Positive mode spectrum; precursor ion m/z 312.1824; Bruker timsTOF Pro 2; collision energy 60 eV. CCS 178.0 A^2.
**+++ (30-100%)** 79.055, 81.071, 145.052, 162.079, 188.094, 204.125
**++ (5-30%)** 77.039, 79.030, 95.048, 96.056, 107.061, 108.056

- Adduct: [M+H]+
- Identify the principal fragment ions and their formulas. 188.094 C9H10N5+; 162.079 C7H8N5+; 145.052 C7H5N4+; 81.071 C6H9+; 79.055 C6H7+
- Elemental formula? C17H21N5O
- double_bond_equivalents: 10
- Annotated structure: CC(C)c1cc(NC(=O)C2CC=CCC2)n(-c2ncccn2)n1
